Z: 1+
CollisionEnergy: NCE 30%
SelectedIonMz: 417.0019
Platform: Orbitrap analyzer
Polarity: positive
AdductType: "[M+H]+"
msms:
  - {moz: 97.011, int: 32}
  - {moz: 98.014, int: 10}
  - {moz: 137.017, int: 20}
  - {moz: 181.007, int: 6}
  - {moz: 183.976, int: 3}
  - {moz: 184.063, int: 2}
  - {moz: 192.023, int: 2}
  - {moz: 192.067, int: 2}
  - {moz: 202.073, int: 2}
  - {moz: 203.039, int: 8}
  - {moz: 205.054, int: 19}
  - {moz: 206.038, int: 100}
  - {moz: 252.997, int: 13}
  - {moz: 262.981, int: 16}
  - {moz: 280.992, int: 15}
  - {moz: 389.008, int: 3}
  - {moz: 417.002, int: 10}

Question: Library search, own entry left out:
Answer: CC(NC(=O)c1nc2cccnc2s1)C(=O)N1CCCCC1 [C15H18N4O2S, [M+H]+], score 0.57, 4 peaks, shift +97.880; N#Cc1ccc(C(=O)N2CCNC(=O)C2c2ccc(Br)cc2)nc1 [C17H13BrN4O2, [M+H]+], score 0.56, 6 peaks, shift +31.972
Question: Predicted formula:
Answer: C17H13BrN4O2S
Question: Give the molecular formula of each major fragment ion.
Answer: 206.038 C9H8N3OS+; 205.054 C9H9N4S+; 137.017 C6H5N2S+
Question: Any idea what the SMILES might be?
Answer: O=C1NCCN(C(=O)c2nc3cccnc3s2)C1c1cccc(Br)c1
